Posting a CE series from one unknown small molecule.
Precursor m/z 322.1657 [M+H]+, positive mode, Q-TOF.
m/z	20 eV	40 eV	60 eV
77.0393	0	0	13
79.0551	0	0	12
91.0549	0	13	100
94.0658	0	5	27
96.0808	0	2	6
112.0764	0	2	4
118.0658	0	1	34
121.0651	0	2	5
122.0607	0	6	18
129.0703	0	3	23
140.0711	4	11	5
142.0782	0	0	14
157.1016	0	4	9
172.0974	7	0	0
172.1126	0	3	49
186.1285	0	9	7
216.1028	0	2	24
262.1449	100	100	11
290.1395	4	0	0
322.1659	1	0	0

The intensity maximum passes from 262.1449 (C15H20NO3+) at low energy to 91.0549 (C7H7+) at high energy.
Give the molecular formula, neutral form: C17H23NO5
Annotation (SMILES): COCC1(C(=O)O)CCN(C(=O)C(OC)c2ccccc2)CC1
